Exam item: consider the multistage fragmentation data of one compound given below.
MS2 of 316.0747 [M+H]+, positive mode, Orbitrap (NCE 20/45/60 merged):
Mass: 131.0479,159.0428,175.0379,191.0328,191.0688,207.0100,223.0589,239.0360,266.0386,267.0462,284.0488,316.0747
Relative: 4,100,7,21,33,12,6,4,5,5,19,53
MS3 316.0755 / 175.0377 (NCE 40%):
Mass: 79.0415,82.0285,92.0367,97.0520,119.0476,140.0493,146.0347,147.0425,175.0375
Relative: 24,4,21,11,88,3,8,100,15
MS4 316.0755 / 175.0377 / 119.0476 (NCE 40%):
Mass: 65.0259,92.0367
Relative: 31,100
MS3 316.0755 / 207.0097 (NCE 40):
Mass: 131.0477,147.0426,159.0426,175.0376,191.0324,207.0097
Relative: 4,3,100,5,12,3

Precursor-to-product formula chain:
C15H14N3O3S+, minus C7H9OS gives C8H5N3O2+, minus C2O2 gives C6H5N3+
C15H14N3O3S+, minus C7H9O gives C8H5N3O2S+
{"formula": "C15H13N3O3S", "class": "Organoheterocyclic compounds / Benzimidazoles", "smiles": "c1cccc([S+]([O-])c2ccc3nc(NC(=O)OC)[nH]c3c2)c1"}
